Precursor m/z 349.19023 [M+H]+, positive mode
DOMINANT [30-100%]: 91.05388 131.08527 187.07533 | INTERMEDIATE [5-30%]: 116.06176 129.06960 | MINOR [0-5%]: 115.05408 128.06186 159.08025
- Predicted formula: C22H24N2O2
- The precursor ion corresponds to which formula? C22H25N2O2+
- Major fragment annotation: 187.07533 C12H11O2+; 131.08527 C10H11+; 129.06960 C10H9+; 116.06176 C9H8+; 91.05388 C7H7+
- Do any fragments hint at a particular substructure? 91.05388 = benzyl/tropylium
- Functional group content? amide; primary amine; benzene ring; pyrrolidine; furan
- Molecule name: (3S,4R)-4-phenyl-1-(3,4,7-trimethyl-1-benzofuran-2-carbonyl)pyrrolidin-3-amine
- Assigned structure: Cc1ccc(C)c2c(C)c(C(=O)N3CC(N)C(c4ccccc4)C3)oc12
- MS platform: Orbitrap ID-X
- Which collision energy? NCE 60
